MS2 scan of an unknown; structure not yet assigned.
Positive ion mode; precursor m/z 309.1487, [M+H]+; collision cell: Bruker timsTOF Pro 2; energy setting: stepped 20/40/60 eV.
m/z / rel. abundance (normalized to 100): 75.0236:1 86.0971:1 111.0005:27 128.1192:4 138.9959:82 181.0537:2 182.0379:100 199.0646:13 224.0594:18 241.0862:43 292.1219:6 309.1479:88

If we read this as [M+H]+, the neutral should be 309.1487 - 1.0073 = 308.1414 Da.
Formula: C15H21ClN4O, +3.4 ppm, RDBE 7 (one of 37 candidates at 10 ppm).
Major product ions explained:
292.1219 C15H19ClN3O+, loss of ammonia (H3N)
241.0862 C10H14ClN4O+, loss of C5H8
224.0594 C10H11ClN3O+, loss of C5H11N
182.0379 C9H9ClNO+, loss of C6H13N3
138.9959 C7H4ClO+, loss of C8H18N4
128.1192 C6H14N3+, loss of C9H8ClNO
111.0005 C6H4Cl+, loss of C9H18N4O
Product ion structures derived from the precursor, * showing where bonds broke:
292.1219 *C(=NCCNC(=O)c1ccc(Cl)cc1)NC(C)C1CC1
241.0862 *NC(N)=NCCNC(=O)c1ccc(Cl)cc1
224.0594 *C(N)=NCCNC(=O)c1ccc(Cl)cc1
182.0379 *CCNC(=O)c1ccc(Cl)cc1
Note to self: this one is CC(NC(N)=NCCNC(=O)c1ccc(Cl)cc1)C1CC1, C15H21ClN4O.
